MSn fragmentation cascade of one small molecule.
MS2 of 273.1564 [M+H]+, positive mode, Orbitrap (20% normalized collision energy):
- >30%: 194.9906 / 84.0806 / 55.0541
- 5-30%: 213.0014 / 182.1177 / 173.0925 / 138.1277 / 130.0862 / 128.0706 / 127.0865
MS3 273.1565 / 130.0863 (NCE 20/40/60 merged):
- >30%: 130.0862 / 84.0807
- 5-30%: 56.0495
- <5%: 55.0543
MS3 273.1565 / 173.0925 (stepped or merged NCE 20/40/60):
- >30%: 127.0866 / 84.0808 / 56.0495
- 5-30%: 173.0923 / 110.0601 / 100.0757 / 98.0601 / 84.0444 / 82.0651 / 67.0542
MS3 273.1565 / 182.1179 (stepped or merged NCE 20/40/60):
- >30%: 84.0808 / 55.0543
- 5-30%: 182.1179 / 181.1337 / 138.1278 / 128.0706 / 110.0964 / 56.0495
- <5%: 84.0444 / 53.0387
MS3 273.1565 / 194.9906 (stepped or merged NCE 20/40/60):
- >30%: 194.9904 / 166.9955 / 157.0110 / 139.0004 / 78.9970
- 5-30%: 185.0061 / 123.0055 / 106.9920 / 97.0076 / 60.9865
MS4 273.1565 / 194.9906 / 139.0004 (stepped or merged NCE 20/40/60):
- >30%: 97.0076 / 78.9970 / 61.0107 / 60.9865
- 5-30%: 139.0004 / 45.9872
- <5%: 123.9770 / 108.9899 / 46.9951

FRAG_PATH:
C11H21N4O4+, minus C5H9N3O2 gives C6H12NO2+
C11H21N4O4+, minus C4H8N2O gives C7H13N2O3+
C11H21N4O4+, minus CH5N3O2 gives C10H16NO2+
1. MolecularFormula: C11H20N4O4
2. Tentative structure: CC1(CCOC(=O)NCCCCC(N)C(=O)O)N=N1
